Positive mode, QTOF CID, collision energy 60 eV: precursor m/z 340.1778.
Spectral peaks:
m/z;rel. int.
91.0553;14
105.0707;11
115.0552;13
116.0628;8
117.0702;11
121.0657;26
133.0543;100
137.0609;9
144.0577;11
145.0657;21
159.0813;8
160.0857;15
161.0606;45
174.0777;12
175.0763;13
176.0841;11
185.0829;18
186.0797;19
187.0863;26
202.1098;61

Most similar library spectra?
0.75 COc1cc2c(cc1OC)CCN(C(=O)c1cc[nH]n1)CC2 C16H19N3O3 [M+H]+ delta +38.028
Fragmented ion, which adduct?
[M+H]+
Formula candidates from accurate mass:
C15H30FNO2S2 (+1.0 ppm), C10H23ClFN9O (+2.1 ppm), C18H21N5O2 (+2.9 ppm), C13H22ClN9 (+5.5 ppm), C15H22F5N3 (-8.4 ppm); 32 CHNOPSFCl formulas within 10 ppm
Chemical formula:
C18H21N5O2
Any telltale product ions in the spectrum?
91.0553 = benzyl/tropylium
Structure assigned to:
2-(2,4-dimethoxyphenyl)-1-{1-methyl-1H-pyrazolo[3,4-d]pyrimidin-4-yl}pyrrolidine
Please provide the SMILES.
COc1ccc(C2CCCN2c2ncnc3c2cnn3C)c(OC)c1
